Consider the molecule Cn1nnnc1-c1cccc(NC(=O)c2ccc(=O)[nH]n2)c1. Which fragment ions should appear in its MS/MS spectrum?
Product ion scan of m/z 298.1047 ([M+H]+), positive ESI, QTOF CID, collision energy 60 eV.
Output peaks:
90.0344, 71 C6H4N+; 102.0345, 15 C7H4N+; 117.0452, 27; 118.0290, 12 C7H4NO+; 132.0449, 13; 144.0323, 35; 159.0560, 100
